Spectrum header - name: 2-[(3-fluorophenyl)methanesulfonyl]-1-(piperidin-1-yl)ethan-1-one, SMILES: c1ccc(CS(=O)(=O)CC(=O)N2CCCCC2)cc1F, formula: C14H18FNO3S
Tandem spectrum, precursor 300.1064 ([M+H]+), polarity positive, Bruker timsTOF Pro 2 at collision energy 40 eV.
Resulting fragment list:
83.030 8
84.081 3
86.097 2
109.045 100
112.076 9
123.061 5
127.100 3
CCS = 159.9
